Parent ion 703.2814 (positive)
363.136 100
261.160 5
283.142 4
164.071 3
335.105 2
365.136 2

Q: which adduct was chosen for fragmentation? [2M+Na]+. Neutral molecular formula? C16H24N2O4S. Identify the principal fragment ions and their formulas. 283.142 C15H20N2NaO2+. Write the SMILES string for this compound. CCOc1nc(C)ccc1C(=O)NC1CCCCC1S(C)(=O)=O. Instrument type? Bruker timsTOF Pro 2. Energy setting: 20/40/60 eV combined. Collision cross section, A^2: 264.5.
